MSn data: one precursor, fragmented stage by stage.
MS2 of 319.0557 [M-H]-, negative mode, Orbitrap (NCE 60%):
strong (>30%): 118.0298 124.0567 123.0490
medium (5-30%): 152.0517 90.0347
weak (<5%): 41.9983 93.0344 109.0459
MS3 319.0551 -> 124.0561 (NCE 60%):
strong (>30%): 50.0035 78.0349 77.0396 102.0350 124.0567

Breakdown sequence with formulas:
C15H12FN2O3S- -(C8H5NO3S)-> C7H7FN-
Molecular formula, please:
C15H13FN2O3S
Predicted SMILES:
Cc1ccc(NS(=O)(=O)Cc2noc3ccccc23)cc1F
